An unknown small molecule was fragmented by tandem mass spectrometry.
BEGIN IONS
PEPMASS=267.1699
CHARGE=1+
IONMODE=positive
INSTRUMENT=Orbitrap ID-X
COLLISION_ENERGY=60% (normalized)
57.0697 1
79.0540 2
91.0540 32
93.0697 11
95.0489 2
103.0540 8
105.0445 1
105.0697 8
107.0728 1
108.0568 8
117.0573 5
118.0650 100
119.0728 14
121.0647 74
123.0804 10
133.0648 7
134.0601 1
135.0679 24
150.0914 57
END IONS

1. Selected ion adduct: [M+H]+
2. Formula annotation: C14H22N2O3
3. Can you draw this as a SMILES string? O(C)c1ccccc1C(CN)NC(=O)OC(C)(C)C
